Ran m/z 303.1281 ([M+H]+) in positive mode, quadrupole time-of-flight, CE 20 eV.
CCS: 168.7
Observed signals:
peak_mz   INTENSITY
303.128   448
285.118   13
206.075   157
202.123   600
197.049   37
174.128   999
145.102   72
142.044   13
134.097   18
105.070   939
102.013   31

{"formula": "C15H18N4OS", "smiles": "Cc1cccc(CN(CC(=O)Nc2nncs2)C2CC2)c1"}
